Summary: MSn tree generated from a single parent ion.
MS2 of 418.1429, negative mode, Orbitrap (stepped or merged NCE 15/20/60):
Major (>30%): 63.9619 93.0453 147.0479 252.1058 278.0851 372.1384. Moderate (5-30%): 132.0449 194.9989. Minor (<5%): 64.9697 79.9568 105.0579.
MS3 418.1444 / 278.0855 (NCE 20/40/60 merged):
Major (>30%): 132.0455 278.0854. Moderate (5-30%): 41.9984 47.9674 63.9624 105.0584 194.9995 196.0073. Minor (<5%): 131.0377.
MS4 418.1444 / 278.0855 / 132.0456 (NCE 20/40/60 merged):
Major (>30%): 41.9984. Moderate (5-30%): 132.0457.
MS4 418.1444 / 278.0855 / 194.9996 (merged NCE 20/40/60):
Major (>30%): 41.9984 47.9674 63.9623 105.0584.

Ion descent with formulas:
C20H24N3O5S-, minus C6H8N2O2 gives C14H16NO3S-, minus C6H10O2S gives C8H6NO-
C20H24N3O5S-, minus C6H8N2O2 gives C14H16NO3S-, minus C6H11 gives C8H5NO3S-
adduct	[M+HCOO]-
formula	C19H23N3O3S
smiles	O=C(Nc1cccnc1)Nc1cccc(CS(=O)(=O)C2CCCCC2)c1
